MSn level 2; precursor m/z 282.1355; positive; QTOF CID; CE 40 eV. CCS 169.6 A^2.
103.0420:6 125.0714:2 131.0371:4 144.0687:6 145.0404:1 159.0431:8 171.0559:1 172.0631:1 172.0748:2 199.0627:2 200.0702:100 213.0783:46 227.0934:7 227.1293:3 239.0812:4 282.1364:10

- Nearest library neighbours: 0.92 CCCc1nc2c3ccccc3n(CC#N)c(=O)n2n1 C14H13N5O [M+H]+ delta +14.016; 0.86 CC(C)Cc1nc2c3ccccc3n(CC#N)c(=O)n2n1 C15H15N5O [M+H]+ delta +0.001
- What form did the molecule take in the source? [M+H]+
- Monoisotopic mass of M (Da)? 281.1277
- Candidate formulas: C7H17ClFN9 (+1.0 ppm), C15H15N5O (+2.0 ppm), C11H20FNO6 (+2.7 ppm), C12H21F2NO2S (+7.5 ppm), C12H19N5OS (-10.0 ppm); 18 CHNOPSFCl formulas within 10 ppm
- Which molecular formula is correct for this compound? C15H15N5O
- Structure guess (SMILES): CCCCc1nc2c3ccccc3n(CC#N)c(=O)n2n1
